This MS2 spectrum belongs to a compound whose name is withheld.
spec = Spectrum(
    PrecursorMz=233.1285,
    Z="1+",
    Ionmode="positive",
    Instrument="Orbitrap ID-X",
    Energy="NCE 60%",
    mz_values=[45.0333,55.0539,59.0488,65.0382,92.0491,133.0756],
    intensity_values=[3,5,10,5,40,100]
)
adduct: [M+H]+
neutral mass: 232.1212
precursor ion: C13H17N2O2+
fragments: 133.0756 C8H9N2+, 65.0382 C5H5+, 59.0488 C3H7O+, 55.0539 C4H7+
formula: C13H16N2O2
rdbe: 7
groups: carboxylic acid, benzene ring, imidazole
smiles: c1cccc2c1nc(C)n2C(C(=O)O)C(C)C
